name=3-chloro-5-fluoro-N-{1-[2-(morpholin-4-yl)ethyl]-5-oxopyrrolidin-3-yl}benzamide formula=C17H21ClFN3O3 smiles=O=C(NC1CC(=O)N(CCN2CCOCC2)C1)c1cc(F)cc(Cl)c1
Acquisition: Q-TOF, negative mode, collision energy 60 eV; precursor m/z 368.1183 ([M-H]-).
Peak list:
65.9997 12
107.0519 10
111.0338 6
128.9905 28 C6H3ClF-
133.9811 100
153.9872 80 C7H2ClFN-
171.0033 6 C8H5ClFO-
196.9793 6
198.0126 13 C9H6ClFNO-
198.0170 5
210.1236 5 C10H16N3O2-
212.0179 3
CCS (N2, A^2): 189.5
